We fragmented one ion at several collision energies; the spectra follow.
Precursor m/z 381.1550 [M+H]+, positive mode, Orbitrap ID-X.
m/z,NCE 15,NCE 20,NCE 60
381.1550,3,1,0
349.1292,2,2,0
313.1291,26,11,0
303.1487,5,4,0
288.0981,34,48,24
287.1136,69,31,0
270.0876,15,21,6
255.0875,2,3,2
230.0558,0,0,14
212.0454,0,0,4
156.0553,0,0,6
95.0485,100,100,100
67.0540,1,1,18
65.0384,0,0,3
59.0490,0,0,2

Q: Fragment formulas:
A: 313.1291 C16H17N4O3+; 287.1136 C14H15N4O3+; 270.0876 C14H12N3O3+; 95.0485 C6H7O+; 67.0540 C5H7+
Q: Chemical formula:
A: C20H20N4O4
Q: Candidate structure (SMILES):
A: COCCn1c(=O)c2cc(C(=O)NC(C)c3ccco3)nn2c2ccccc21
Q: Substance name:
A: N-[1-(FURAN-2-YL)ETHYL]-5-(2-METHOXYETHYL)-4-OXO-4H,5H-PYRAZOLO[1,5-A]QUINOXALINE-2-CARBOXAMIDE
